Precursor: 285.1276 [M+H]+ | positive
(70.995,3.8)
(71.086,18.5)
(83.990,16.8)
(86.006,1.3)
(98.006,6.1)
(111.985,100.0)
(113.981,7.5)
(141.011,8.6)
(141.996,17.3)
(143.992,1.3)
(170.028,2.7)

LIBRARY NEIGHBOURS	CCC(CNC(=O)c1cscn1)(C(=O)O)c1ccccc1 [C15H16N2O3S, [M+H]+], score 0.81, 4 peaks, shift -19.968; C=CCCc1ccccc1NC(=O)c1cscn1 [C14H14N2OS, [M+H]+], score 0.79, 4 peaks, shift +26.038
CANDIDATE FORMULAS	C13H20N2O3S (+3.0 ppm), C9H19F2N4O2P (-3.7 ppm), C11H22F2N2S2 (+3.8 ppm), C13H20F4S (-6.5 ppm), C7H21N6O2PS (+6.7 ppm); 30 CHNOPSFCl formulas within 10 ppm
FORMULA	C13H20N2O3S
PRECURSOR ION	C13H21N2O3S+
SMILES	CCOC(=O)c1csc(CNC(=O)C(C)(C)CC)n1
INSTRUMENT	Bruker timsTOF Pro 2
COLLISION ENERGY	60 eV
CCS	166.9
